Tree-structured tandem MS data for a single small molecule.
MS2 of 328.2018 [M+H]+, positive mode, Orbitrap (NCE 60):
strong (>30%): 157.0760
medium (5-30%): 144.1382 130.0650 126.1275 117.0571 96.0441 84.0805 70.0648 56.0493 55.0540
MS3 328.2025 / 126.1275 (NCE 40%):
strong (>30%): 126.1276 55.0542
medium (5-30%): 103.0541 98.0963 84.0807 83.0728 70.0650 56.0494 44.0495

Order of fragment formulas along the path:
C19H26N3O2+, minus C11H10N2O2 gives C8H16N+
{"formula": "C19H25N3O2", "smiles": "CCC1(CO)CCN(C(=O)Cc2ccn(-c3ccccc3)n2)CC1"}
